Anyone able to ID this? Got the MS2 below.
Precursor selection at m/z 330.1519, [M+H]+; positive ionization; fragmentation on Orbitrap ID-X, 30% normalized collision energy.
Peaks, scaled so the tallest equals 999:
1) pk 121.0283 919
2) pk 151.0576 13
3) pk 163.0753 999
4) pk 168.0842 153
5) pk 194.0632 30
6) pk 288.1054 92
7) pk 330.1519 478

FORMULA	C19H23NO2S
SMILES	CC(C)Oc1ccc(C(=O)N2CCC(c3ccsc3)CC2)cc1
